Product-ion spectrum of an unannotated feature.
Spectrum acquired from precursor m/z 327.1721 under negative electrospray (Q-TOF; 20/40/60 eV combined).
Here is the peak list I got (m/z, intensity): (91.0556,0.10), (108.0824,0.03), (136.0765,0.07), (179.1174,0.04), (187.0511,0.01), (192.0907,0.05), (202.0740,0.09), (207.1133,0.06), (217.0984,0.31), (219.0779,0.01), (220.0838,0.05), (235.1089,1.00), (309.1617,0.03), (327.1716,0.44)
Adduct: [M-H]-
Neutral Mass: 328.1787
Fragments: 235.1089 C12H15N2O3-, 220.0838 C11H12N2O3-, 217.0984 C12H13N2O2-, 207.1133 C11H15N2O2-, 202.0740 C11H10N2O2-, 192.0907 C10H12N2O2-, 136.0765 C8H10NO-, 91.0556 C7H7-
Neutral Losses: C7H8 (toluene) to 235.1089
Formula: C19H24N2O3
Groups: amide; phenol; alcohol; benzene ring; pyridine
Smiles: CC(C)c1cc(C(=O)N(C)CC(O)Cc2ccccc2)cc(O)n1
